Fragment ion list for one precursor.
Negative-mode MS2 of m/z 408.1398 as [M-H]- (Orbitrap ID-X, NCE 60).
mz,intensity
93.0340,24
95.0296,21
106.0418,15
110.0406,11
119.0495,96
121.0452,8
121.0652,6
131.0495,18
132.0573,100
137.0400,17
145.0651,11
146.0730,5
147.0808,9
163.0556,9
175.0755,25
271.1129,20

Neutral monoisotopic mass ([M-H]-): 408.1398 + 1.0073 = 409.1471 Da
Mass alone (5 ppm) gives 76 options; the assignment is C24H21F2NO3, error -4.6 ppm, RDBE 14.
Peak-by-peak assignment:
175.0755 C11H11O2-, loss of C13H9F2NO
132.0573 C9H8O-, loss of C15H12F2NO2
119.0495 C8H7O-, loss of C16H13F2NO2
95.0296 C6H4F-, loss of C18H16FNO3
93.0340 C6H5O-, loss of C18H15F2NO2
Interpreted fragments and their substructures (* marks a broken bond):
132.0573 *CCC(O)c1ccc(*)cc1
119.0495 *CC(O)c1ccc(*)cc1
93.0340 *c1ccc(O)cc1
Compound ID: Ezetimibe; molecular formula C24H21F2NO3; SMILES O=C1C(CCC(O)c2ccc(F)cc2)C(c2ccc(O)cc2)N1c1ccc(F)cc1
